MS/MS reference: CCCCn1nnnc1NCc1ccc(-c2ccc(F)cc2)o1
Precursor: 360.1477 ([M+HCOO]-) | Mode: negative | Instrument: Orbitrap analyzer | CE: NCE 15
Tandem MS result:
strong (>30%): 314.142 [C16H17FN5O-]
medium (5-30%): 42.009 44.998
